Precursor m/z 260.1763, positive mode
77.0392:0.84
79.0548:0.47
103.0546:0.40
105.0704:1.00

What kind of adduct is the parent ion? [M+H]+. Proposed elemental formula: C15H21N3O. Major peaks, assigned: 105.0704 C8H9+; 103.0546 C8H7+; 79.0548 C6H7+; 77.0392 C6H5+. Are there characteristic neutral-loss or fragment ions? 77.0392 = phenyl. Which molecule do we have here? ethyl[(5-ethyl-1,2,4-oxadiazol-3-yl)methyl][(2-methylphenyl)methyl]amine. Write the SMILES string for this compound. CCc1nc(CN(CC)Cc2ccccc2C)no1. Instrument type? Bruker timsTOF Pro 2. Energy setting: 60 eV. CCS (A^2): 161.0.
